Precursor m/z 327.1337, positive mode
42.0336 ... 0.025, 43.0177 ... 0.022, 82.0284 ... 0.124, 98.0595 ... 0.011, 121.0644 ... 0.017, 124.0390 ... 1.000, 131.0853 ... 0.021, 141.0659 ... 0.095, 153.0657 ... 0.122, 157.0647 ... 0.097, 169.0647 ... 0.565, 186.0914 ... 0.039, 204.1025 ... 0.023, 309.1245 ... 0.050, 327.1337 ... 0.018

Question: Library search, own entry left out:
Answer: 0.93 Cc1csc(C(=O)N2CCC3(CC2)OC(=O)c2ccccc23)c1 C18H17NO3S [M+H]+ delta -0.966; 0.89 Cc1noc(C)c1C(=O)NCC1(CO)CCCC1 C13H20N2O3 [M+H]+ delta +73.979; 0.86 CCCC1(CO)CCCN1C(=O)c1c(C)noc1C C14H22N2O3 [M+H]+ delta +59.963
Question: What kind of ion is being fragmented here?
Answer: [M+H]+
Question: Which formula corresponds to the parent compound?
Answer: C18H18N2O4
Question: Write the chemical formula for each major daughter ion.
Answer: 169.0647 C12H9O+, 124.0390 C6H6NO2+, 82.0284 C4H4NO+
Question: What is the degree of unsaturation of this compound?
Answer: 11
Question: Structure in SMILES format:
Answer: Cc1noc(C)c1C(=O)N1CCC2(CC1)OC(=O)c1ccccc12
Question: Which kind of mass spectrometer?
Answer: Orbitrap ID-X
Question: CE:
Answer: NCE 30
